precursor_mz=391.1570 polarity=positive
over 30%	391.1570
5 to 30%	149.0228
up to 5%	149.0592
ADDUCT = [M+H]+
FORMULA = C19H20F2N4O3
PRECURSOR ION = C19H21F2N4O3+
SMILES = Cc1nc(N2CC3CN(C(=O)COc4ccccc4F)CC3C2)[nH]c(=O)c1F
INSTRUMENT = Orbitrap ID-X
COLLISION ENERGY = NCE 20
